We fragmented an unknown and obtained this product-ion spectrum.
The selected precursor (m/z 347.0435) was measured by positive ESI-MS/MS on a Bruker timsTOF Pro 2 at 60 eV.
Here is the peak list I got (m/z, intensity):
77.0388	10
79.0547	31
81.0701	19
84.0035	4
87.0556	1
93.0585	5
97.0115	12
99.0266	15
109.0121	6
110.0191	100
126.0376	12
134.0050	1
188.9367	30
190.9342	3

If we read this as [M+H]+, the neutral should be 347.0435 - 1.0073 = 346.0362 Da.
Elemental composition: C13H19BrN2O2S, +3.4 ppm, RDBE 5.
Annotated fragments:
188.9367 C6H6BrS+, loss of C7H14N2O2
126.0376 C6H8NS+, loss of C7H12BrNO2
110.0191 C6H6S+, loss of C7H14BrN2O2
109.0121 C6H5S+, loss of C7H15BrN2O2
99.0266 C5H7S+, loss of C8H13BrN2O2
97.0115 C5H5S+, loss of C8H15BrN2O2
81.0701 C6H9+, loss of C7H11BrN2O2S
79.0547 C6H7+, loss of C7H13BrN2O2S
77.0388 C6H5+, loss of C7H15BrN2O2S
Substructures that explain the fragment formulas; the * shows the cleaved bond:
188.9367 *CCc1ccc(Br)s1
126.0376 *NCCc1ccc(*)s1
110.0191 *CCc1ccc(*)s1
109.0121 *CCc1ccc(*)s1
Conclusion: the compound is O=C(NCCc1ccc(Br)s1)NC1(CCO)CCC1, formula C13H19BrN2O2S.
